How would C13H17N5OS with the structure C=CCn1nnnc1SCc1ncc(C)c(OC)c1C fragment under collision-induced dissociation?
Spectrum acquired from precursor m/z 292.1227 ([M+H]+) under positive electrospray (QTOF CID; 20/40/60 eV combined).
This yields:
abundant: m/z 182.064 [C9H12NOS+]
less abundant: m/z 166.033 [C8H8NOS+]	136.076 [C8H10NO+]	106.066 [C7H8N+]	79.055	77.039
low abundance: m/z 152.054 [C8H10NS+]	150.092 [C9H12NO+]	125.042	121.053	120.081 [C8H10N+]	93.058 [C6H7N+]
Collision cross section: 167.1
